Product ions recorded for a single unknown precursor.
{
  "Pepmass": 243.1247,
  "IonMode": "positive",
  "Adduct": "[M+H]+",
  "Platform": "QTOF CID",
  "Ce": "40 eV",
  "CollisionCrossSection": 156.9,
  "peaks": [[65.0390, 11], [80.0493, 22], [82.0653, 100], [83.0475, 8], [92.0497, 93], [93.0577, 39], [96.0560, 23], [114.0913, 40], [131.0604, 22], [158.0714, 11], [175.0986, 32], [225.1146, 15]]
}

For [M+H]+ the neutral molecule weighs 243.1247 - 1.0073 = 242.1174.
We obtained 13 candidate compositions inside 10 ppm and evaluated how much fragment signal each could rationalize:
C10H15FN4O2 -2.0 ppm, 85%
C13H14N4O +2.7 ppm, 100%
C11H19N2O2P -4.1 ppm, 90%
C12H19ClN2O -4.8 ppm, 90%
C8H14F4N4 +8.1 ppm, 48%
Final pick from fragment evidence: C13H14N4O, at +2.7 ppm, RDBE 9.
Product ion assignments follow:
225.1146 C13H13N4+, loss of water (H2O)
175.0986 C9H11N4+, loss of C4H4O
158.0714 C9H8N3+, loss of C4H7NO
96.0560 C4H6N3+, loss of C9H9NO
93.0577 C6H7N+, loss of C7H8N3O
92.0497 C6H6N+, loss of C7H9N3O
80.0493 C5H6N+, loss of C8H9N3O
Annotation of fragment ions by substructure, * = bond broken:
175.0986 *Nc1ccn(Cc2ccncc2)n1
158.0714 *c1ccn(Cc2ccncc2)n1
96.0560 *Cn1ccc(N*)n1
93.0577 *Cc1ccncc1
What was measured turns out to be O=C(Nc1ccn(Cc2ccncc2)n1)C1CC1, i.e. C13H14N4O.
